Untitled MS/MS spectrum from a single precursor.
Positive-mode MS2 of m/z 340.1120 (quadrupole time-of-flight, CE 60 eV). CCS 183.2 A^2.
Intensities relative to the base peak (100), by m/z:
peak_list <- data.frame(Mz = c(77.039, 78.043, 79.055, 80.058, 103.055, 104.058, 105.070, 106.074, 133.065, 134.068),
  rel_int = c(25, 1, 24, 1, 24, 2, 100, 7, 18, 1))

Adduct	[M+H]+
Formula	C18H17N3O2S
Groups	amide, methoxy, benzene ring
Smiles	COc1cccc(-c2nsc(NC(=O)c3cc(C)ccc3C)n2)c1
